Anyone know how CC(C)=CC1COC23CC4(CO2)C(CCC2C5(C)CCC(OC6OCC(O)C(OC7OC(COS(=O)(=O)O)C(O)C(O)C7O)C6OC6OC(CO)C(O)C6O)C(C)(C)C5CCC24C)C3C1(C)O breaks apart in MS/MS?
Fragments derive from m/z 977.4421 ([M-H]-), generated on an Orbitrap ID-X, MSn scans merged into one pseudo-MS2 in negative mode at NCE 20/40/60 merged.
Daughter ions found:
above 30% of base peak	79.9573 96.9600 241.0024
below 5%	150.9705
